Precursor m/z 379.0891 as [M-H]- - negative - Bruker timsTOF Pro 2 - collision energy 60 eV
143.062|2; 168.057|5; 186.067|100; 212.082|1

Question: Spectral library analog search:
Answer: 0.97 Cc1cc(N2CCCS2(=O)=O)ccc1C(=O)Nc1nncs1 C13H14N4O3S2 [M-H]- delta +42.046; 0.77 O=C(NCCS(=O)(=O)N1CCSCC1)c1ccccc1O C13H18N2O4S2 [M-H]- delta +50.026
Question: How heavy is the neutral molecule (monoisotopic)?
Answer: 380.0977
Question: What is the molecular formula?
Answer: C16H20N4O3S2
Question: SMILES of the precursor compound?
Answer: Cc1cc(N2CCCS2(=O)=O)ccc1C(=O)Nc1nnc(C(C)C)s1
